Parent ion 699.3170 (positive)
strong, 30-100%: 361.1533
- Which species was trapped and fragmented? [2M+Na]+
- Predicted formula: C20H22N2O3
- MS2 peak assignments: 361.1533 C20H22N2NaO3+
- MS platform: Bruker timsTOF Pro 2
- Collision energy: 20 eV
- Collision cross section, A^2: 251.2
